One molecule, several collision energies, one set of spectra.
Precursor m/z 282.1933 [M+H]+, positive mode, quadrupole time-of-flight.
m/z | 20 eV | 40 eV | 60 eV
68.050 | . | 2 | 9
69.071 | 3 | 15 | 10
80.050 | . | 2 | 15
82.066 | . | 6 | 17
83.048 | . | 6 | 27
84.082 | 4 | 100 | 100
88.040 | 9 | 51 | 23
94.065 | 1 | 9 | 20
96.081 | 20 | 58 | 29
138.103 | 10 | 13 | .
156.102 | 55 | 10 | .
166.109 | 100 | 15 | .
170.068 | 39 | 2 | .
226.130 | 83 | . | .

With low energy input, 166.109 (C7H12N5+) is the prominent product ion; with high energy input, 84.082 (C5H10N+) is.
{"fragments": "226.130 C9H16N5O2+, 170.068 C5H8N5O2+, 166.109 C7H12N5+, 156.102 C8H14NO2+, 96.081 C6H10N+, 94.065 C6H8N+, 88.040 C3H6NO2+, 84.082 C5H10N+", "formula": "C13H23N5O2", "smiles": "C=CC(C)C(NCc1nnnn1C(C)(C)C)C(=O)OC"}
